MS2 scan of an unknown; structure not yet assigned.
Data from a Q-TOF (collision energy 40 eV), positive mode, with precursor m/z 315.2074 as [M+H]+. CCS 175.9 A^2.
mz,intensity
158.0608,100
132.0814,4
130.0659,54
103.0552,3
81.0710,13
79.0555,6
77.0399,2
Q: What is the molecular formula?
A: C19H26N2O2
Q: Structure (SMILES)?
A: CCOC1CC(N(C)C(=O)c2cccc3c2ccn3C)C1(C)C
Q: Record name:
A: N-(3-ethoxy-2,2-dimethylcyclobutyl)-N,1-dimethyl-1H-indole-4-carboxamide
